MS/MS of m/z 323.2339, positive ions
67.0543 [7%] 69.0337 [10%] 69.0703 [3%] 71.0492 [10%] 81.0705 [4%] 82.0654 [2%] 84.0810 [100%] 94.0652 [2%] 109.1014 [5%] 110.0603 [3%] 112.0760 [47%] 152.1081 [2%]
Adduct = [M+H]+
Neutral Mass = 322.2256
Formula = C18H30N2O3
Fragments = 112.0760 C6H10NO+, 84.0810 C5H10N+, 71.0492 C4H7O+, 69.0337 C4H5O+, 67.0543 C5H7+
Smiles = CC(CCC1CCCO1)NC(=O)C1CCCN(C(=O)C2CC2)C1
Instrument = Bruker timsTOF Pro 2
Collision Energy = 60 eV
Ccs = 177.5
